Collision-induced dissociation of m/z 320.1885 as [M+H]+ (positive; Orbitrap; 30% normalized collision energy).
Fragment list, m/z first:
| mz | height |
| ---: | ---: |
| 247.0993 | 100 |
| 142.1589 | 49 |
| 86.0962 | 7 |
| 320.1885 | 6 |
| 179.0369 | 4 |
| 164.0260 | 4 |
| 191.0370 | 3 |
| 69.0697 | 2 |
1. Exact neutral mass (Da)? 319.1815
2. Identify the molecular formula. C18H26ClN3
3. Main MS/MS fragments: 247.0993 C14H16ClN2+, 179.0369 C9H8ClN2+, 164.0260 C9H7ClN+, 142.1589 C9H20N+, 86.0962 C5H12N+
4. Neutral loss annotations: C4H11N (diethylamine) to 247.0993
5. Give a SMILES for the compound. CCN(CC)CCCC(C)Nc1ccnc2cc(Cl)ccc12
6. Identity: Chloroquine
